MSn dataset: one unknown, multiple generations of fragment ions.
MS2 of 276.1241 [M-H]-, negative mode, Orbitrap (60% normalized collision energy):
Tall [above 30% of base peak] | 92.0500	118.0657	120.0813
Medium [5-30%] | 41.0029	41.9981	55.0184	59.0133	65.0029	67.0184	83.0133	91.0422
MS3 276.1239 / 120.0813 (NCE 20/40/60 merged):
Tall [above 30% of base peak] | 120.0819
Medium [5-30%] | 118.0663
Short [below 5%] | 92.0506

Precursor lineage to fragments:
C15H18NO4-, minus C7H8O4 gives C8H10N-
1. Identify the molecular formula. C15H19NO4
2. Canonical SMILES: CCOC1CC1C(=O)Nc1ccc(CCC(=O)O)cc1
